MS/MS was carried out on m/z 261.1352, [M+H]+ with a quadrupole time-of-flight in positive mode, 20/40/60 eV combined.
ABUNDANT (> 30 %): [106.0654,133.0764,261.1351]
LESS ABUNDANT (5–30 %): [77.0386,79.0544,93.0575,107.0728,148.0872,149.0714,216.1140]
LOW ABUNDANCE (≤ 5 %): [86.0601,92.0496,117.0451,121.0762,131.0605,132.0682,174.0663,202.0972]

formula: C13H16N4O2
fragments: 216.1140 C12H14N3O+; 107.0728 C7H9N+; 106.0654 C7H8N+
smiles: Cc1ccc(Cc2noc(C(C)(C)C(N)=O)n2)cn1
